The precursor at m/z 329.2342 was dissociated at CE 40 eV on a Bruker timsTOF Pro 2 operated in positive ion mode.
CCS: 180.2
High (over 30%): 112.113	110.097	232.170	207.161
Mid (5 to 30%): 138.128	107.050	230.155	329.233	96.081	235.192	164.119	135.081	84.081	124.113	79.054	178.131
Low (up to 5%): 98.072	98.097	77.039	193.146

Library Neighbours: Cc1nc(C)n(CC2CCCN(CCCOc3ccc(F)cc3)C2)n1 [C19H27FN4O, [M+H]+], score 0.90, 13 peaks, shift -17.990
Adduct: [M+H]+
Candidate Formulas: C16H29FN4O2 (-1.6 ppm), C19H28N4O (+1.9 ppm), C12H25FN10 (+6.6 ppm); 13 CHNOPSFCl formulas within 10 ppm
Formula: C19H28N4O
Diagnostic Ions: 84.081 = tetrahydropyridinium (piperidine type)
Smiles: Cc1nc(C)nn1CC1CCCN(CCCOc2ccccc2)C1
